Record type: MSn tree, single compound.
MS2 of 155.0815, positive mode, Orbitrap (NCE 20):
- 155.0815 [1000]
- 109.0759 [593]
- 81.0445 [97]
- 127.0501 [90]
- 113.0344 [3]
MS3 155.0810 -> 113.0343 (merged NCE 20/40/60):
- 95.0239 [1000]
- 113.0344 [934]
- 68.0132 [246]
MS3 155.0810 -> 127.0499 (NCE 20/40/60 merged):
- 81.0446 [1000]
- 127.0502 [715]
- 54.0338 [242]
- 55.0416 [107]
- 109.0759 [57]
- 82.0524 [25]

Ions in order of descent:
C7H11N2O2+ -(C3H6)-> C4H5N2O2+
C7H11N2O2+ -(C2H4)-> C5H7N2O2+
ADDUCT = [M+H]+
FORMULA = C7H10N2O2
SMILES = CCn1cc(CC(=O)O)cn1
